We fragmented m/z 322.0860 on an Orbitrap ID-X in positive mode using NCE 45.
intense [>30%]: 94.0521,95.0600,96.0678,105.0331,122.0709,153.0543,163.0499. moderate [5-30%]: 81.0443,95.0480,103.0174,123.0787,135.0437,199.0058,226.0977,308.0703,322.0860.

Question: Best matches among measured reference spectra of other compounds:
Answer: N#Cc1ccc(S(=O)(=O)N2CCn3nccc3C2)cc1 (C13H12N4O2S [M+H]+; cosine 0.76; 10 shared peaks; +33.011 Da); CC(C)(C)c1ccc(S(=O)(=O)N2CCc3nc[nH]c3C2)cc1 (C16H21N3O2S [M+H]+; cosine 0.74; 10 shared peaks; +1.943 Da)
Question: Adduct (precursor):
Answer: [M+H]+
Question: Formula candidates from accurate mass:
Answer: C14H21ClFNS2 (-0.2 ppm), C14H15N3O4S (+1.2 ppm), C16H17Cl2N3 (-3.8 ppm); 39 CHNOPSFCl formulas within 5 ppm
Question: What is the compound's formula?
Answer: C14H15N3O4S
Question: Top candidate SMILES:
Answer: COC(=O)c1ccc(S(=O)(=O)N2CCn3nccc3C2)cc1
